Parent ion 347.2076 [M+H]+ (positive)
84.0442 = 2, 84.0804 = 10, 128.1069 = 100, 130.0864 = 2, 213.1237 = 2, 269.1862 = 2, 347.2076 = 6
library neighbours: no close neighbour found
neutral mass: 346.2005
formula: C18H26N4O3
fragments: 128.1069 C7H14NO+; 84.0804 C5H10N+
rdbe: 8
groups: amide, tertiary amine, pyridine, piperazine, morpholine
smiles: c1ccncc1C(=O)N1CCN(C(=O)C(C)(C)N2CCOCC2)CC1
instrument: Orbitrap ID-X
collision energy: stepped or merged NCE 20/30/60
